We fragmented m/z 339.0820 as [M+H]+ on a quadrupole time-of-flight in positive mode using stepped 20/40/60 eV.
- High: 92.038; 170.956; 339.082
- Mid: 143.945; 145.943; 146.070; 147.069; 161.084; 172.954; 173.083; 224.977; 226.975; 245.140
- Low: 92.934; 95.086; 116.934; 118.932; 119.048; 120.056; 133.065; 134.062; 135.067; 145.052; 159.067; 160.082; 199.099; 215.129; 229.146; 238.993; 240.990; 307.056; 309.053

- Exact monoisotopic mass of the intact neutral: 338.0742
- Elemental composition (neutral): C14H19BrN4O
- What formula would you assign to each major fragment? 245.140 C13H17N4O+, 224.977 C7H6BrN4+, 173.083 C9H9N4+, 161.084 C8H9N4+, 147.069 C7H7N4+
- Predicted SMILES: COCC1(C)CCN(c2nnc3ccc(Br)cn23)CC1
- Proposed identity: 1-{6-bromo-[1,2,4]triazolo[4,3-a]pyridin-3-yl}-4-(methoxymethyl)-4-methylpiperidine
